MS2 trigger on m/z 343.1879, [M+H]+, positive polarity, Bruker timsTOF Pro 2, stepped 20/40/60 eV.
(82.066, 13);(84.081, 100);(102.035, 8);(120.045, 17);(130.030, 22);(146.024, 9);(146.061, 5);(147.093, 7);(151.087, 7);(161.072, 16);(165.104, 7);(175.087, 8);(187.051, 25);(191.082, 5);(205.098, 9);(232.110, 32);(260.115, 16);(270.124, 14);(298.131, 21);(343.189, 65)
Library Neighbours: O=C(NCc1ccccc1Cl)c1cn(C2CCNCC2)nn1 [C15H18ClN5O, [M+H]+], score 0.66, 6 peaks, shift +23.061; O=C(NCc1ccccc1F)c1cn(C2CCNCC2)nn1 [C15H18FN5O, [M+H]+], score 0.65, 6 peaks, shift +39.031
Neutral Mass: 342.1804
Formula: C17H22N6O2
Diagnostic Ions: 84.081 = tetrahydropyridinium (piperidine type)
Rdbe: 10
Groups: amide; secondary amine; benzene ring; piperidine
Smiles: CCNC(=O)c1ccc(NC(=O)c2cn(C3CCNCC3)nn2)cc1
